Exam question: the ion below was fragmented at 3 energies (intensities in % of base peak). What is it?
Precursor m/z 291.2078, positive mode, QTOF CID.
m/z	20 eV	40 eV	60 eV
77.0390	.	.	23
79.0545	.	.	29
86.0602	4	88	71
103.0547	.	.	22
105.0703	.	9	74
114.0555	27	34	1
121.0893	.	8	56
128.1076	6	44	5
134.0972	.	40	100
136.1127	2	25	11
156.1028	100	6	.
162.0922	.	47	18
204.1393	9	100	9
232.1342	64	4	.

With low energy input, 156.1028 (C8H14NO2+) is the prominent product ion; with high energy input, 134.0972 (C9H12N+) is.
{"adduct": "[M+H]+", "formula": "C17H26N2O2", "smiles": "c1c(C)cc(C)cc1N(C)C(=O)CCCC(=O)NC(C)C", "name": "N'-(3,5-dimethylphenyl)-N'-methyl-N-(propan-2-yl)pentanediamide"}
